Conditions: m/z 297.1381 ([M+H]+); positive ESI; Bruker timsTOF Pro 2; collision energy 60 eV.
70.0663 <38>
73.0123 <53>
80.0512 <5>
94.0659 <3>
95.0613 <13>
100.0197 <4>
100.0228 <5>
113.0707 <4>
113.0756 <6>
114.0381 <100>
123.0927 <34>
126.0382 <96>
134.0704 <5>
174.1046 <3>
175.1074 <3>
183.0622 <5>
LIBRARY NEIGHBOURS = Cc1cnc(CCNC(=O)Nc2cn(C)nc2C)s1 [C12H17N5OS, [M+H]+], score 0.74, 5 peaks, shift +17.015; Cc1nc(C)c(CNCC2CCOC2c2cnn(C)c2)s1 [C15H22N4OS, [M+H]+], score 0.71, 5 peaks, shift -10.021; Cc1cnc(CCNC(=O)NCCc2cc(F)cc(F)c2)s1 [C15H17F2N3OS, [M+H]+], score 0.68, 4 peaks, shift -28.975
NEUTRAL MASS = 296.1307
FORMULA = C13H20N4O2S
FRAGMENTS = 126.0382 C6H8NS+, 114.0381 C5H8NS+, 70.0663 C4H8N+
DIAGNOSTIC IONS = 70.0663 = pyrrolinium (proline/pyrrolidine immonium)
SMILES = Cc1cnc(CCN(C)C(=O)C2CCCN2C(N)=O)s1
NAME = (2S)-N2-methyl-N2-[2-(5-methyl-1,3-thiazol-2-yl)ethyl]pyrrolidine-1,2-dicarboxamide
